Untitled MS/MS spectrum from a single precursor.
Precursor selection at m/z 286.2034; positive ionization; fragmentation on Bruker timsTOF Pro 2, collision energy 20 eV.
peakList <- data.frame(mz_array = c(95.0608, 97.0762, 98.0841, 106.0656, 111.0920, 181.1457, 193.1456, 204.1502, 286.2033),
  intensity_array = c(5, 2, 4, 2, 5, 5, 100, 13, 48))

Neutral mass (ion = [M+H]+): 286.2034 - 1.0073 = 285.1961 Da.
10 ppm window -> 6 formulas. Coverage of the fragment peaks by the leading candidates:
C13H24FN5O -1.3 ppm, 91%
C16H23N5 +2.7 ppm, 100%
C15H28ClN3 -3.7 ppm, 12%
C15H27NO4 +7.4 ppm, 0%
C13H27N5S -9.1 ppm, 91%
C16H23N5 (+2.7 ppm, RDBE 8) gives the best fit to the product ions.
Main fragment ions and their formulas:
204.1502 C12H18N3+, loss of C4H6N2
193.1456 C10H17N4+, loss of C6H7N
181.1457 C9H17N4+, loss of C7H7N
111.0920 C6H11N2+, loss of C10H13N3
98.0841 C5H10N2+, loss of C11H14N3
95.0608 C5H7N2+, loss of C11H17N3
Pieces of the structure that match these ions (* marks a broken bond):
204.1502 *CN1CCN(CCc2ccccn2)CC1
193.1456 *CN1CCN(Cc2nccn2C)CC1
181.1457 *N1CCN(Cc2nccn2C)CC1
95.0608 *Cc1nccn1C
Answer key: 1-[(1-methyl-1H-imidazol-2-yl)methyl]-4-[2-(pyridin-2-yl)ethyl]piperazine (C16H23N5); SMILES Cn1ccnc1CN1CCN(CCc2ccccn2)CC1
